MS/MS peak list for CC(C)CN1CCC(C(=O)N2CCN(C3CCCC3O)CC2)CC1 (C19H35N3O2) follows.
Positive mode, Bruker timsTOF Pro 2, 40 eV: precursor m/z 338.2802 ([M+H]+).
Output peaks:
84.0807=4 [C5H10N+]
94.0656=3 [C6H8N+]
112.0761=10 [C6H10NO+]
138.1278=3 [C9H16N+]
140.1439=15 [C9H18N+]
168.1389=100 [C10H18NO+]
171.1495=5 [C9H19N2O+]
338.2803=9 [C19H36N3O2+]
Collision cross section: 190.5
